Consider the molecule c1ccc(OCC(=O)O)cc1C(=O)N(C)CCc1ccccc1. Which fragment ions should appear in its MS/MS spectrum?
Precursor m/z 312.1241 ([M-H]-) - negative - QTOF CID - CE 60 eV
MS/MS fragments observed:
strong (>30%): 162.056 [C9H8NO2-] 93.035 [C6H5O-]
medium (5-30%): 150.056 [C8H8NO2-] 92.027 [C6H4O-] 147.032 [C8H5NO2-] 105.034 [C7H5O-]
weak (<5%): 161.048 [C9H7NO2-] 148.040 [C8H6NO2-] 134.062 [C8H8NO-] 77.038 [C6H5-] 106.042 [C7H6O-]
